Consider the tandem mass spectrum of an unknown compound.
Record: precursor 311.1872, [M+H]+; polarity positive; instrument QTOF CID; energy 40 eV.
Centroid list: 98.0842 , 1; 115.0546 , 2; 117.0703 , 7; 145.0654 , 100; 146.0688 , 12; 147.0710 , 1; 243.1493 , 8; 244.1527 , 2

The [M+H]+ assignment implies a neutral mass of 311.1872 - 1.0073 = 310.1799 Da.
formula_candidates=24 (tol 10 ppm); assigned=C18H22N4O; error=+1.8 ppm; rdbe=10
Fragment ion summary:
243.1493 C15H19N2O+, loss of C3H4N2
145.0654 C10H9O+, loss of C8H14N4
117.0703 C9H9+, loss of C9H14N4O
Q: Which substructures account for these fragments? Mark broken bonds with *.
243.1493 *C1CN(C(=O)c2ccc3c(c2)CCC3)CCN1C
145.0654 *C(=O)c1ccc2c(c1)CCC2
117.0703 *c1ccc2c(c1)CCC2
Confirmed: CN1CCN(C(=O)c2ccc3c(c2)CCC3)CC1c1ncc[nH]1 (C18H22N4O).
